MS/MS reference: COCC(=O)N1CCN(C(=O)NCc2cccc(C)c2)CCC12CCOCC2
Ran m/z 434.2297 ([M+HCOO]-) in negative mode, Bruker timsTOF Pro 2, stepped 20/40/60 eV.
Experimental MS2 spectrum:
Ion m/z;rel_int
241.1557;100
388.2231;83
88.0404;6
140.0712;5
346.0826;2
Collision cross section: 201.0
